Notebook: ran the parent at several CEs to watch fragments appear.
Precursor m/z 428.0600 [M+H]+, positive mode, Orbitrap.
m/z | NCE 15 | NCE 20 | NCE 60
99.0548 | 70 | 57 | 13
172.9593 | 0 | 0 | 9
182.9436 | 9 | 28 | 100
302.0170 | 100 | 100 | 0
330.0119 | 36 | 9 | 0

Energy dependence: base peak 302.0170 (C15H13BrNO+) at low CE -> 182.9436 (C7H4BrO+) at high CE.
Formula:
C20H18BrN3O3
Structure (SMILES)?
Cc1cc(NC(=O)C(Cc2ccccc2)NC(=O)c2cccc(Br)c2)no1
